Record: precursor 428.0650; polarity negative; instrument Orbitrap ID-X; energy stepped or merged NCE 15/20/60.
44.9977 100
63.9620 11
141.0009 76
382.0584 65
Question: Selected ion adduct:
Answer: [M+HCOO]-
Question: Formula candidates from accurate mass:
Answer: C15H18ClF3NO3P (+0.8 ppm), C14H19F2NO5S2 (-1.2 ppm), C17H18FNO4S2 (+1.7 ppm), C10H16F3NO11 (-2.0 ppm); 82 CHNOPSFCl formulas within 5 ppm
Question: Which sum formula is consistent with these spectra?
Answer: C17H18FNO4S2
Question: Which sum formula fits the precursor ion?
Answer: C18H19FNO6S2-
Question: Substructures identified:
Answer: sulfone, sulfonamide, benzene ring, pyrrolidine, aryl fluoride
Question: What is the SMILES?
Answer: O=S(=O)(c1ccccc1)C1CCN(S(=O)(=O)Cc2cccc(F)c2)C1
